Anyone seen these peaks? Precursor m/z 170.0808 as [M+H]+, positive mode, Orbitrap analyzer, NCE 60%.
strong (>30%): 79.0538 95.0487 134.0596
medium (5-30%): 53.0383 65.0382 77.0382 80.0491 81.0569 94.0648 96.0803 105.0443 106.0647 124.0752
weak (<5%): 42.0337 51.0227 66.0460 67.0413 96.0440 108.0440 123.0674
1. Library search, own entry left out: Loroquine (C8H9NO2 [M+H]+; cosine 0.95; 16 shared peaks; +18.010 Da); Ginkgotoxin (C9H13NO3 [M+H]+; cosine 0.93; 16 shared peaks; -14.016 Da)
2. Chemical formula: C8H11NO3
3. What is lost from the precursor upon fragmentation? H4O2 (two waters) to 134.0596
4. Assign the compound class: Pyridoxines
5. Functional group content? alcohol; pyridine
6. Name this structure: pyridoxine
7. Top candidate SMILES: Cc1ncc(CO)c(CO)c1O
8. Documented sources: Homo sapiens, Escherichia coli
